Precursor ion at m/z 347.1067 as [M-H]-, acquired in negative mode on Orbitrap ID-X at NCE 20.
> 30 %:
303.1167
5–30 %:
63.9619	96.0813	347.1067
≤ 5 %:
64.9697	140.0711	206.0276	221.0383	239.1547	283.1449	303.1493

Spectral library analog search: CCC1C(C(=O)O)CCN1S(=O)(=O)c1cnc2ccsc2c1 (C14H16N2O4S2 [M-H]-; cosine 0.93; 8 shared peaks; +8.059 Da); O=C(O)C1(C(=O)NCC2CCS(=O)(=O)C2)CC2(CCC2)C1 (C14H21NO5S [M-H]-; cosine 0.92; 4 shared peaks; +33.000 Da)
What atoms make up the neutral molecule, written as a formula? C17H20N2O4S
Any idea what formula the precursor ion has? C17H19N2O4S-
Elucidated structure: c1(S(=O)(=O)N2CCC(C(=O)O)C2CC)c(C)ccc2cccnc12
